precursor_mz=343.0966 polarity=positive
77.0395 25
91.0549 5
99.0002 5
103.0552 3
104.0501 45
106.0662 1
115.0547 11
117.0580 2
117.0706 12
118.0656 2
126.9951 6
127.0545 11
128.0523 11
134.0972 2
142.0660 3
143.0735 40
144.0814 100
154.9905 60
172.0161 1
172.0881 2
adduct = [M+H]+
candidate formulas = C11H19FN2O7S (-1.1 ppm), C9H13F3N6O5 (-1.8 ppm), C17H15ClN4O2 (+2.8 ppm), C12H17F3N2O4S (+9.4 ppm); 101 CHNOPSFCl formulas within 10 ppm
formula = C17H15ClN4O2
fragments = 154.9905 C7H4ClO2+; 126.9951 C6H4ClO+; 99.0002 C5H4Cl+; 77.0395 C6H5+
rdbe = 12
groups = amide; phenol; benzene ring; aryl chloride
smiles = CC(NC(=O)c1ccc(O)c(Cl)c1)c1cn(-c2ccccc2)nn1
instrument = Bruker timsTOF Pro 2
collision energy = 40 eV
ccs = 184.7
